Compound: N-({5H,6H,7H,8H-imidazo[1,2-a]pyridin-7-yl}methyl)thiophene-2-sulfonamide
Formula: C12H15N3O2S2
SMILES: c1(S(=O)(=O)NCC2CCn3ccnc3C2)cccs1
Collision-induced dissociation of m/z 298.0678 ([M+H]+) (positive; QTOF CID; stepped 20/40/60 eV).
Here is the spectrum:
High, > 30 % at m/z 121.0765 [C7H9N2+]; 298.0685 [C12H16N3O2S2+].
Mid, 5–30 % at m/z 83.0611 [C4H7N2+].
Low, ≤ 5 % at m/z 81.0455 [C4H5N2+]; 106.0530 [C6H6N2+]; 107.0603 [C6H7N2+]; 119.0607 [C7H7N2+]; 133.0766 [C8H9N2+]; 135.0921 [C8H11N2+].
Collision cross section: 160.8
